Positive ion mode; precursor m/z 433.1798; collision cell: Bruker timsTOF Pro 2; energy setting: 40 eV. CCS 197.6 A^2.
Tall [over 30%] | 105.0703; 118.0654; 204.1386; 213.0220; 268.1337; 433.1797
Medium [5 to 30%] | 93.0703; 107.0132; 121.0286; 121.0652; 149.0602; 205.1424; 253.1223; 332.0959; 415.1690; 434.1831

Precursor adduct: [M+H]+. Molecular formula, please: C22H28N2O5S. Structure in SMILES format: O=S(=O)(NCc1ccccc1CN1CCC(O)CC1)c1cccc2c1OCCCO2.
